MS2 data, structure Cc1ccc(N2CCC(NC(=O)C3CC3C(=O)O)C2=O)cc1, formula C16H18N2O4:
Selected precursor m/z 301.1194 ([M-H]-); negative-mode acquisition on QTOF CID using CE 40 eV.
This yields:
- strong (over 30%): 110.061
- medium (5 to 30%): 83.050; 106.066; 138.055
- weak (up to 5%): 96.045; 132.081
CCS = 178.8
